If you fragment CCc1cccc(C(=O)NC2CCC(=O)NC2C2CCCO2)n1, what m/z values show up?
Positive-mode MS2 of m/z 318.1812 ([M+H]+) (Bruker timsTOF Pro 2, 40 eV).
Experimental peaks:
mass	Abundance (%)
106.0657	100
84.0451	27
79.0549	26
134.0606	21
123.0810	17
151.0859	15
98.0607	12
85.0655	12
168.1026	10
150.0920	10
300.1717	9
133.0766	8
77.0393	8
124.0777	7
240.1508	7
71.0498	6
CCS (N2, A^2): 182.3
